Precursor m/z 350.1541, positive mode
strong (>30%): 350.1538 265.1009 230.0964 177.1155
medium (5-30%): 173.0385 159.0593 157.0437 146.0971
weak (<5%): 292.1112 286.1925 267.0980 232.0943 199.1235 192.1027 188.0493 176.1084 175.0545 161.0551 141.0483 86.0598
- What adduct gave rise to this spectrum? [M+H]+
- Give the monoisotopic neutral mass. 349.1460
- Possible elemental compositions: C25H19NO (+0.5 ppm), C17H23N3O3S (+2.3 ppm), C20H19F4N (+4.2 ppm), C10H24FN3O9 (-8.1 ppm), C22H23NOS (-9.2 ppm); 60 CHNOPSFCl formulas within 10 ppm
- Which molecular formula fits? C17H23N3O3S
- For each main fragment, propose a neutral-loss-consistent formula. 177.1155 C11H15NO+, 157.0437 C6H9N2OS+, 146.0971 C10H12N+
- Double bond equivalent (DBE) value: 8
- Functional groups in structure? sulfonamide, benzene ring, morpholine, imidazole
- Report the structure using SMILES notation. CC1COC(c2ccccc2)CN1S(=O)(=O)c1cn(C(C)C)cn1
- Compound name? 5-methyl-2-phenyl-4-{[1-(propan-2-yl)-1H-imidazol-4-yl]sulfonyl}morpholine
- MS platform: Bruker timsTOF Pro 2
- CE: 20 eV
- CCS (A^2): 174.9
